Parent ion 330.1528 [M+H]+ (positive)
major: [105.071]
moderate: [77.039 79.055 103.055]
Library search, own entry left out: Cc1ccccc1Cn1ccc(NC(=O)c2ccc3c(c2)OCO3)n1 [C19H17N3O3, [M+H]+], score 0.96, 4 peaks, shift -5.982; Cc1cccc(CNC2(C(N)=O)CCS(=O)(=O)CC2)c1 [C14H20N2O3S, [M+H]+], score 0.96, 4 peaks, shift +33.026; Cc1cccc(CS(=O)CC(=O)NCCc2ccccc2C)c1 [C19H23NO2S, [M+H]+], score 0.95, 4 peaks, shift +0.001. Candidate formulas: C12H23N7S2 (-0.3 ppm), C16H24FNO3S (-1.7 ppm), C19H23NO2S (+1.7 ppm), C12H24FNO8 (-9.3 ppm); 45 CHNOPSFCl formulas within 10 ppm. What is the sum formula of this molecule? C19H23NO2S. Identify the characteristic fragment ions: 77.039 = phenyl. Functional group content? amide; benzene ring. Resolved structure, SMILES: Cc1ccc(CS(=O)CC(=O)NCCc2ccccc2C)cc1. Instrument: Bruker timsTOF Pro 2. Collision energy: 20/40/60 eV combined. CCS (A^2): 174.9.
